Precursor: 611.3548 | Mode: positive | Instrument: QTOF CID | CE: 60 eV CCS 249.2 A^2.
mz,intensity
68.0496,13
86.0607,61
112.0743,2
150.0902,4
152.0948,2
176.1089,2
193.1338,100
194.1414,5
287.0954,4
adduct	[2M+H]+
neutral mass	305.1739
formula	C16H23N3O3
fragments	193.1338 C11H17N2O+, 150.0902 C9H12NO+, 86.0607 C4H8NO+, 68.0496 C4H6N+
rdbe	7
smiles	COc1cccc(N2CCN(C(=O)C3CC(O)CN3)CC2)c1
